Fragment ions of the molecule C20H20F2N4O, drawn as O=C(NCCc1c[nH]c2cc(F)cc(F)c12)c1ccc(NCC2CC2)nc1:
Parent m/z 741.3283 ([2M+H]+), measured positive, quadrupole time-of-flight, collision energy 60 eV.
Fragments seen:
- big peaks, over 30%: 371.1681, 121.0395
- mid-size peaks, 5 to 30%: 317.1200
- small peaks, up to 5%: 329.1187, 145.1033
Collision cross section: 258.6
